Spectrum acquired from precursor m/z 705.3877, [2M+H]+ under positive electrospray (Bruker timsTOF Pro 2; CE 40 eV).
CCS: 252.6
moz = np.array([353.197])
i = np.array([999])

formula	C20H24N4O2
fragments	353.197 C20H25N4O2+
